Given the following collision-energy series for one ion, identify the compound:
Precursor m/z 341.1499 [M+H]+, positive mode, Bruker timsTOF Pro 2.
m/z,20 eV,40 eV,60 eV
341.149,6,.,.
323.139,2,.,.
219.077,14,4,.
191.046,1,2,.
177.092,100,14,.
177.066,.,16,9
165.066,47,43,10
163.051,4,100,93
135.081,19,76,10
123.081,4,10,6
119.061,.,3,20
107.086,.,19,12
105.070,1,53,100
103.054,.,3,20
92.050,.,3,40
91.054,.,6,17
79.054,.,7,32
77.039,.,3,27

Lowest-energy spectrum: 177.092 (C11H13O2+) on top. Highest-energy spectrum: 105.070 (C8H9+) on top.
Q: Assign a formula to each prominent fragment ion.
219.077 C11H11N2O3+, 177.092 C11H13O2+, 177.066 C9H9N2O2+, 165.066 C8H9N2O2+, 163.051 C8H7N2O2+, 135.081 C9H11O+, 123.081 C8H11O+, 119.061 C7H7N2+
Formula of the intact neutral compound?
C19H20N2O4
Which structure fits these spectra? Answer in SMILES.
Cc1ccc(OCCC(=O)Nc2ccc3c(c2)oc(=O)n3C)cc1C
